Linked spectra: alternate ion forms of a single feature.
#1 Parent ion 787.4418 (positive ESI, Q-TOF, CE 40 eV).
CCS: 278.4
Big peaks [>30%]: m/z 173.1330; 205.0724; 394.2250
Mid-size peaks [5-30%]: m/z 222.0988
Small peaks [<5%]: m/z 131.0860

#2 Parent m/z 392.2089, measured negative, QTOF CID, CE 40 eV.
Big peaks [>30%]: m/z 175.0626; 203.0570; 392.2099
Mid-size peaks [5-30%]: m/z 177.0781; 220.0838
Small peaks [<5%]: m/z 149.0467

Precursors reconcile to 393.2173 from 787.4418 as [2M+H]+; 393.2162 from 392.2089 as [M-H]-.
Molecular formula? C22H27N5O2. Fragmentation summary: from the [M-H]- precursor, 220.0838 C9H10N5O2-, 203.0570 C9H7N4O2-, 177.0781 C8H9N4O-, 175.0626 C8H7N4O-, 149.0467 C6H5N4O-. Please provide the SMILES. CC(C)c1ccc2c(c1)C(NC(=O)CCc1nc3c(cnn3C)c(=O)[nH]1)CCC2.
